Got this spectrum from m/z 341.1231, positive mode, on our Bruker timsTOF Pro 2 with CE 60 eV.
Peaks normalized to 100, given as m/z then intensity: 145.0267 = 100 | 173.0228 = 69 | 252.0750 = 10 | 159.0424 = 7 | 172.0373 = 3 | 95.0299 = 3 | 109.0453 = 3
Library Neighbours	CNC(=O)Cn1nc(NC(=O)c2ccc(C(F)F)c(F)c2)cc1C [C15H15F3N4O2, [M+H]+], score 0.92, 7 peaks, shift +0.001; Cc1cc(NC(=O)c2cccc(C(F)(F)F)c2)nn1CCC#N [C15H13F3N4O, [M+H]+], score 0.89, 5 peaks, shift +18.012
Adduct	[M+H]+
Candidate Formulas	C10H21FN6O2S2 (+2.0 ppm), C15H15F3N4O2 (+3.3 ppm), C15H18F2N4OS (-3.3 ppm), C13H20N6OS2 (+5.4 ppm), C14H19F3O6 (+7.2 ppm); 76 CHNOPSFCl formulas within 10 ppm
Formula	C15H15F3N4O2
Precursor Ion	C15H16F3N4O2+
Fragments	252.0750 C12H9F3N3+, 173.0228 C8H4F3O+, 172.0373 C8H5F3N+, 145.0267 C7H4F3+
Smiles	CNC(=O)Cn1nc(NC(=O)c2ccc(C(F)(F)F)cc2)cc1C
